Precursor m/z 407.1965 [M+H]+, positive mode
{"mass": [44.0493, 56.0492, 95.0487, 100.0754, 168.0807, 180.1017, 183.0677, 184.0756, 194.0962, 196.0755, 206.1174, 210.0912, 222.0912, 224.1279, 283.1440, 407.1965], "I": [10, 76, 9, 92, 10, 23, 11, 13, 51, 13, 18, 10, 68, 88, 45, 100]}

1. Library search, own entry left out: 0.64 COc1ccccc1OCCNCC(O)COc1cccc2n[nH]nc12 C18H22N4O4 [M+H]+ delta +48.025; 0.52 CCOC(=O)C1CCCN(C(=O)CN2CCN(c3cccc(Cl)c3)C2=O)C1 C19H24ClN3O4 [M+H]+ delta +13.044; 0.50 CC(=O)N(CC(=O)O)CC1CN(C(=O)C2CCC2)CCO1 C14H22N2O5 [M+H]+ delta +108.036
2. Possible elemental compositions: C24H26N2O4 (-0.1 ppm), C10H29ClFN10O2P (+1.7 ppm), C22H31O5P (-4.2 ppm); 56 CHNOPSFCl formulas within 5 ppm
3. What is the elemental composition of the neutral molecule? C24H26N2O4
4. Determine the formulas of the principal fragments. 283.1440 C17H19N2O2+; 224.1279 C12H18NO3+; 222.0912 C15H12NO+; 206.1174 C12H16NO2+; 194.0962 C14H12N+; 180.1017 C10H14NO2+; 100.0754 C5H10NO+; 56.0492 C3H6N+
5. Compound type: Indoles and derivatives / Carbazoles
6. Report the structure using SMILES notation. COc1ccccc1OCCNCC(O)COc1cccc2[nH]c3ccccc3c12
7. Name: carvedilol
8. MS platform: Orbitrap ID-X
9. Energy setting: NCE 20/30/60 merged
